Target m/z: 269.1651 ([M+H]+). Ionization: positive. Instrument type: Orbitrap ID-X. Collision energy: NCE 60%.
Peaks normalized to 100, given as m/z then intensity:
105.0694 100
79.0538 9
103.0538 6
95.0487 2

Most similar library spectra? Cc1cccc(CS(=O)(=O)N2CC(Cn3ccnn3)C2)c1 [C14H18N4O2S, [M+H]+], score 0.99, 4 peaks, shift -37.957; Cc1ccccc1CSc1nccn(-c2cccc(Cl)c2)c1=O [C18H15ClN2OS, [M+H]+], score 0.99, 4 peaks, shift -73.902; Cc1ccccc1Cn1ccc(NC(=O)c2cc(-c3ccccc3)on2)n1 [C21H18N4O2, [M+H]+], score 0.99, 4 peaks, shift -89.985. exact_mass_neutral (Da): 268.1576. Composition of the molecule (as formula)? C17H20N2O. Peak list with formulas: 105.0694 C8H9+; 103.0538 C8H7+; 79.0538 C6H7+. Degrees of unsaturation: 9. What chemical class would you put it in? Benzenoids / Benzene and substituted derivatives. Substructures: urea; benzene ring. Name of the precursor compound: 1,3-Diphenethylurea. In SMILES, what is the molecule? O=C(NCCc1ccccc1)NCCc1ccccc1.
